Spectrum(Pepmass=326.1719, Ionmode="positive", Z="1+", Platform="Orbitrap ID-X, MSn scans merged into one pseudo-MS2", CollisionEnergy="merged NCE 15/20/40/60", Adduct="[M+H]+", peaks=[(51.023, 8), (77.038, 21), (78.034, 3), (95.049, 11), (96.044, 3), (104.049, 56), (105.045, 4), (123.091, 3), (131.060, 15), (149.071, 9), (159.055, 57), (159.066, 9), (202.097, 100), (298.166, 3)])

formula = C16H19N7O
groups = amide; benzene ring; pyrazole
smiles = Cc1cc(C)n(CCNC(=O)c2ccc(C)c(-n3cnnn3)c2)n1
name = EiM08-40251
